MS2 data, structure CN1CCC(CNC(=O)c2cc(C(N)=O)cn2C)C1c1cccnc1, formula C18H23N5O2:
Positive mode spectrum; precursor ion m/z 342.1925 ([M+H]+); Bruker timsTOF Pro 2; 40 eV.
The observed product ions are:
325.168: 0.05
282.125: 0.04
218.130: 0.08
173.108: 0.08
163.124: 0.06
163.051: 0.16
161.108: 0.79
151.051: 1.00
144.082: 0.09
136.040: 0.56
132.082: 0.20
130.066: 0.11
120.082: 0.26
119.074: 0.10
118.066: 0.06
117.058: 0.03
108.045: 0.09
96.082: 0.16
80.051: 0.04
Collision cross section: 187.6
